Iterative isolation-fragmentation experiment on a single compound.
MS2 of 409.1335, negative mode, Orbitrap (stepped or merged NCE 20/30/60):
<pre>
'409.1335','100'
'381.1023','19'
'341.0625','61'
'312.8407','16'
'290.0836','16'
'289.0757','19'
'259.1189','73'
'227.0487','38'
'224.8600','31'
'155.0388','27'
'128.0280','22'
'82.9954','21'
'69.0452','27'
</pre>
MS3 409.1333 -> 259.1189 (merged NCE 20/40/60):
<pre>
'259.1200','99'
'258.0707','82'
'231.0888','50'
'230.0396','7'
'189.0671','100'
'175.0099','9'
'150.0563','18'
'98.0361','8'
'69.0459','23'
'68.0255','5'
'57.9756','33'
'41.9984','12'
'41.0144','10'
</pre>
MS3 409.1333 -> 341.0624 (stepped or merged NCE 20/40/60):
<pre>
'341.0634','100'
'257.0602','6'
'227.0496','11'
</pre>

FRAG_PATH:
C21H21N4O3S- -(C8H6OS)-> C13H15N4O2-
Q: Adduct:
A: [M-H]-
Q: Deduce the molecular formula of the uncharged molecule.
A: C21H22N4O3S
Q: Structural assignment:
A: CCn1c(CNC(=O)c2ccc(OC)cc2)nnc1SCC(=O)c1ccccc1
